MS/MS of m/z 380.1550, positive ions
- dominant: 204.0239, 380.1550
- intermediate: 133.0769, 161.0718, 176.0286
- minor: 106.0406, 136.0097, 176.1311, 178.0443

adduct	[M+H]+
neutral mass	379.1467
formula	C20H21N5OS
fragments	204.0239 C9H6N3OS+; 176.0286 C8H6N3S+; 161.0718 C9H9N2O+; 133.0769 C8H9N2+
groups	amide; aniline nitrogen; benzene ring; thiazole; pyrimidine
name	1,3-dimethyl-5-[4-methyl-2-(pyrimidin-2-yl)-1,3-thiazole-5-carbonyl]-2,3,4,5-tetrahydro-1H-1,5-benzodiazepine
smiles	Cc1nc(-c2ncccn2)sc1C(=O)N1CC(C)CN(C)c2ccccc21
instrument	Bruker timsTOF Pro 2
collision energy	stepped 20/40/60 eV
ccs	186.8
